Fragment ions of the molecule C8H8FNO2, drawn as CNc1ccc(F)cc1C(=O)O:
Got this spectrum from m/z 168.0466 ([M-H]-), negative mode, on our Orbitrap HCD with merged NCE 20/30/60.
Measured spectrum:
124.056	100	C7H7FN-
168.046	70	C8H7FNO2-
110.041	12	C6H5FN-
95.030	9	C6H4F-
